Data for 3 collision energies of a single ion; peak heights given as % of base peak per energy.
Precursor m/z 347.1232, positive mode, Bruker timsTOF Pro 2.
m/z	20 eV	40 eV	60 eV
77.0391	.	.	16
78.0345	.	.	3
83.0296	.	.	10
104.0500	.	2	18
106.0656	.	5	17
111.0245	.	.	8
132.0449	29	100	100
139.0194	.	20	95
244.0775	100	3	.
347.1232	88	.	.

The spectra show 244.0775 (C14H11FNO2+) as the strongest signal at low energy, with 132.0449 (C8H6NO+) taking its place at high energy.
Question: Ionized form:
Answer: [M+H]+
Question: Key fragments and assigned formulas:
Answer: 244.0775 C14H11FNO2+; 139.0194 C7H4FO2+; 132.0449 C8H6NO+; 106.0656 C7H8N+; 104.0500 C7H6N+; 77.0391 C6H5+
Question: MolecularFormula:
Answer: C18H19FN2O2S
Question: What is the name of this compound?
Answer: 2-fluoro-4-hydroxy-N-{2-[(thiomorpholin-4-yl)methyl]phenyl}benzamide
Question: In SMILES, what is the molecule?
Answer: O=C(Nc1ccccc1CN1CCSCC1)c1ccc(O)cc1F
